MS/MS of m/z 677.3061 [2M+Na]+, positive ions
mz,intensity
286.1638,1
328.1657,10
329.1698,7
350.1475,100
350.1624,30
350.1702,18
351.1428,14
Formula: C18H21N3O3
Instrument: Bruker timsTOF Pro 2
Collision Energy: 20/40/60 eV combined
Ccs: 247.2
